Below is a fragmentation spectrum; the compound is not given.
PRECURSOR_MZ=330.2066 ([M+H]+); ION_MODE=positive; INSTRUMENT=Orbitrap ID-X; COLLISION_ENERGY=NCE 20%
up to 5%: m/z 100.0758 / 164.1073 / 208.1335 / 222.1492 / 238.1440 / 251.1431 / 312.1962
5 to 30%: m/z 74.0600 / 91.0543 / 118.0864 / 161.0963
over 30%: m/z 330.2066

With [M+H]+ as the ion type, we get M = 330.2066 - 1.0073 = 329.1993.
Mass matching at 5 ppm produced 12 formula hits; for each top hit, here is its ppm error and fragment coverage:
C20H27NO3 +0.7 ppm, 97%
C17H28FNO4 -2.8 ppm, 86%
C14H28N5O2P +3.8 ppm, 94%
Best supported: C20H27NO3, mass error +0.7 ppm, RDBE 8.
Going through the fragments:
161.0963 C11H13O+, loss of C9H15NO2
118.0864 C5H12NO2+, loss of C15H16O
100.0758 C5H10NO+, loss of C15H18O2
91.0543 C7H7+, loss of C13H21NO3; benzyl/tropylium
74.0600 C3H8NO+, loss of C17H20O2
Parts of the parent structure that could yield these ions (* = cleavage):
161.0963 *CC(*)COc1ccc(C)cc1C
91.0543 *Cc1ccccc1
Structure: C(Oc1ccc(C)cc1C)C(O)CN(CCO)Cc1ccccc1 (C20H27NO3).
Why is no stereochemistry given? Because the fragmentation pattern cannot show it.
